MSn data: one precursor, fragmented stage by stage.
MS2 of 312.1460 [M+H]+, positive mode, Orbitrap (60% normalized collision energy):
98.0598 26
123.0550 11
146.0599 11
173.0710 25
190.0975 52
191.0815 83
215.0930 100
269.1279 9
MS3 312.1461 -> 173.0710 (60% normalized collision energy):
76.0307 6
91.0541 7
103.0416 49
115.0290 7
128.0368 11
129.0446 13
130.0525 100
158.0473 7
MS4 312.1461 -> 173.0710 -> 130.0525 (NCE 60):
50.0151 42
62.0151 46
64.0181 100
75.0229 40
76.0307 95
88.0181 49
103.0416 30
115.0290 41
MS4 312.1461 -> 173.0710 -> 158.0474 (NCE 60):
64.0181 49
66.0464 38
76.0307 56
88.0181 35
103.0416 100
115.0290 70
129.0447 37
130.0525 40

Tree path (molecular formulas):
C16H18N5O2+ -(C6H9N3O)-> C10H9N2O+ -(C2H3O)-> C8H6N2+
C16H18N5O2+ -(C6H9N3O)-> C10H9N2O+ -(CH3)-> C9H6N2O+
Question: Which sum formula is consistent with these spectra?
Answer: C16H17N5O2
Question: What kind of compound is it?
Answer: Diazanaphthalenes / Benzodiazines
Question: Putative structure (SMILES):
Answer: COc1ccc2c(C)nc(Nc3nc(=O)c(C)c(C)[nH]3)nc2c1
